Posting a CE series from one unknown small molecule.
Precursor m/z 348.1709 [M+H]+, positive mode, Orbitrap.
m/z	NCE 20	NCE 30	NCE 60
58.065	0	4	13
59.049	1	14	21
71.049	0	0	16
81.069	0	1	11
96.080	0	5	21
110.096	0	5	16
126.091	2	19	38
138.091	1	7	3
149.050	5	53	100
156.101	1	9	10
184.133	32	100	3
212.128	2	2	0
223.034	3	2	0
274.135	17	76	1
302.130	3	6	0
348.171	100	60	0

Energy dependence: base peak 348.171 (C18H23FN3O3+) at low CE -> 149.050 (C8H6FN2+) at high CE.
1. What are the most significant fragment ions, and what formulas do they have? 274.135 C15H17FN3O+; 184.133 C10H18NO2+; 156.101 C8H14NO2+; 149.050 C8H6FN2+; 126.091 C7H12NO+; 110.096 C7H12N+; 96.080 C6H10N+; 81.069 C6H9+
2. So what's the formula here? C18H22FN3O3
3. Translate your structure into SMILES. CCOCC(=O)N1CCCC(Cc2nc(-c3ccccc3F)no2)C1
